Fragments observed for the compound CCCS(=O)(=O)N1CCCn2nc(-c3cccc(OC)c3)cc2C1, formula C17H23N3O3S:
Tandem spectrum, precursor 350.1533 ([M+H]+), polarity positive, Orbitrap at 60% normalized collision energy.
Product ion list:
strong (>30%): 187.0862 [C11H11N2O+] 188.0940 [C11H12N2O+] 215.1177 [C13H15N2O+]
medium (5-30%): 70.0647 [C4H8N+] 159.0800 174.0784 [C10H10N2O+] 200.0941 [C12H12N2O+] 201.1018 [C12H13N2O+] 213.1020 [C13H13N2O+] 214.0974 [C12H12N3O+] 228.1130 [C13H14N3O+] 242.1286 [C14H16N3O+]
